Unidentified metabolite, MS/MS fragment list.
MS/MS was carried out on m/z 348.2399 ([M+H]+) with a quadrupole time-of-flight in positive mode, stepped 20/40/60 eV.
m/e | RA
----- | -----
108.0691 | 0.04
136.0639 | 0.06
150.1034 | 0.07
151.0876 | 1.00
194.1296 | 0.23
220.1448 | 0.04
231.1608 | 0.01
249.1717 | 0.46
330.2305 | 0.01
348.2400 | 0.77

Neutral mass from [M+H]+: 348.2399 - 1.0073 = 347.2326 Da.
Formula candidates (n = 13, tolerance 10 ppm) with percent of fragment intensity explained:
C18H29N5O2 +1.4 ppm, 100%
C15H30FN5O3 -1.9 ppm, 98%
C16H34N3O3P -3.3 ppm, 82%
C13H30ClN9 +3.9 ppm, 95%
With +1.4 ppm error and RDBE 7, C18H29N5O2 fits the fragments better than the alternatives.
Subformula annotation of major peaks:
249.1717 C13H21N4O+, loss of C5H9NO
194.1296 C10H16N3O+, loss of C8H14N2O
151.0876 C8H11N2O+, loss of C10H19N3O
150.1034 C8H12N3+, loss of C10H18N2O2
108.0691 C6H8N2+, loss of C12H22N3O2
Fragment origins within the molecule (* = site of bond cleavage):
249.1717 *CN1CCN(C(=O)c2cc(C(C)C)n(C)n2)CC1
194.1296 *N1CCN(CC(=O)N2CCCC2)CC1
151.0876 *C(=O)c1cc(C(C)C)n(C)n1
Name: 2-{4-[1-methyl-5-(propan-2-yl)-1H-pyrazole-3-carbonyl]piperazin-1-yl}-1-(pyrrolidin-1-yl)ethan-1-one; Formula: C18H29N5O2; SMILES: CC(C)c1cc(C(=O)N2CCN(CC(=O)N3CCCC3)CC2)nn1C
